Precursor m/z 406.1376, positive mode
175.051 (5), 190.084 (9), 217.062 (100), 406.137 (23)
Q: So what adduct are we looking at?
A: [M+H]+
Q: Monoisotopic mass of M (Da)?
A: 405.1300
Q: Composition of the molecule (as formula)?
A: C20H18F3N3O3
Q: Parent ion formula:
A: C20H19F3N3O3+
Q: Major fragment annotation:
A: 217.062 C11H9N2O3+, 190.084 C9H11F3N+, 175.051 C9H7N2O2+
Q: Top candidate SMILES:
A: CN(Cc1ccccc1C(F)(F)F)C(=O)CCn1c(=O)[nH]c(=O)c2ccccc21
Q: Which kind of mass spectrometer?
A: Bruker timsTOF Pro 2
Q: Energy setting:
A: 20 eV
Q: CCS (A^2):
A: 186.0
